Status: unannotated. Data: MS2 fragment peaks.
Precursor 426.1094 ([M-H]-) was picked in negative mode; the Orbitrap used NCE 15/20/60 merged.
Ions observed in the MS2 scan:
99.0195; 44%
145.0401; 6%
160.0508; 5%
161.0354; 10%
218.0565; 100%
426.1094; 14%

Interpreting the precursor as [M-H]- gives M = 426.1094 + 1.0073, i.e. 427.1167 Da.
Formula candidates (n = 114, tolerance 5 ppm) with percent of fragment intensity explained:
C16H18F5N3O5 0.0 ppm, 100%
C24H17N3O5 -0.3 ppm, 100%
C14H15F2N9O5 +0.6 ppm, 100%
Equal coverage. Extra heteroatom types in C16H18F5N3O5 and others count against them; C24H17N3O5 stands (-0.3 ppm, RDBE 18).
MS2 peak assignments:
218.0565 C10H8N3O3-, loss of C14H8O2
160.0508 C8H6N3O-, loss of C16H10O4
145.0401 C8H5N2O-, loss of C16H11NO4
Rough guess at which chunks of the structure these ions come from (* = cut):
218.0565 *OCC(=O)Nc1nnc(-c2ccccc2)o1
160.0508 *Nc1nnc(-c2ccccc2)o1
145.0401 *c1nnc(-c2ccccc2)o1
Everything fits LtaS-IN-1, C24H17N3O5, SMILES O=C(COC(=O)Cc1coc2ccc3ccccc3c12)Nc1nnc(-c2ccccc2)o1.
